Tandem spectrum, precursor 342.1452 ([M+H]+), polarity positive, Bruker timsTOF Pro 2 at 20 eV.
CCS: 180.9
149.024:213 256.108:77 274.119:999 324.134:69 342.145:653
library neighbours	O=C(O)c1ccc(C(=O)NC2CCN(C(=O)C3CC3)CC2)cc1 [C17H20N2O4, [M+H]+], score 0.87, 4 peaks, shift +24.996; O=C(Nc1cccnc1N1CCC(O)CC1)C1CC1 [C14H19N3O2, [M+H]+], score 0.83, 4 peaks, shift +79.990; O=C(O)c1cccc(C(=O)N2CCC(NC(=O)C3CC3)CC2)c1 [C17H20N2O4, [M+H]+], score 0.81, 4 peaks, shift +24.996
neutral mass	341.1376
formula	C18H19N3O4
groups	carboxylic acid, amide, benzene ring, piperidine
smiles	n1oc(C2CC2)nc1C1CCCN(C(=O)c2cccc(C(=O)O)c2)C1
name	3-[3-(5-cyclopropyl-1,2,4-oxadiazol-3-yl)piperidine-1-carbonyl]benzoic acid
